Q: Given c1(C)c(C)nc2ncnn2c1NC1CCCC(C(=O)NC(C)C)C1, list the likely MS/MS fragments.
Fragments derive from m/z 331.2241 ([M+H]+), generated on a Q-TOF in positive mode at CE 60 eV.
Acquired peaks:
> 30 %: [81.045,109.051,164.094 [C7H10N5+]]
5–30 %: [81.070 [C6H9+],83.086 [C6H11+],122.072]
≤ 5 %: [108.081 [C7H10N+],126.092 [C7H12NO+]]
Collision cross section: 182.6
